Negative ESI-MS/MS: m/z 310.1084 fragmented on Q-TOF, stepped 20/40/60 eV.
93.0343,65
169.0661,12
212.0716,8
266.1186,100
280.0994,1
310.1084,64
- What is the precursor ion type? [M-H]-
- State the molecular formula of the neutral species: C18H17NO4
- Key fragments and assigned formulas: 266.1186 C17H16NO2-, 212.0716 C13H10NO2-, 169.0661 C12H9O-, 93.0343 C6H5O-
- Structure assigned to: 1-(3-phenoxybenzoyl)pyrrolidine-3-carboxylic acid
- Structure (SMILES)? O=C(O)C1CCN(C(=O)c2cccc(Oc3ccccc3)c2)C1
